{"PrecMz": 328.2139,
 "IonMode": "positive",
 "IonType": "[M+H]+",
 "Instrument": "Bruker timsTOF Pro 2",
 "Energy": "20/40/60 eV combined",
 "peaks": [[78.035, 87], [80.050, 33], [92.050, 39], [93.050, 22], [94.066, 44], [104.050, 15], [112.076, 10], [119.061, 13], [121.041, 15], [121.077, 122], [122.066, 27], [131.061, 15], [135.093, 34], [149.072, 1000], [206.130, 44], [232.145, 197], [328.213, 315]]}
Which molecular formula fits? C18H25N5O. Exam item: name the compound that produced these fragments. 3-{2-[(3,5-dimethyl-1H-pyrazol-1-yl)methyl]pyrrolidine-1-carbonyl}-N,N-dimethylpyridin-2-amine. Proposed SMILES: c1(C)cc(C)nn1CC1CCCN1C(=O)c1cccnc1N(C)C.
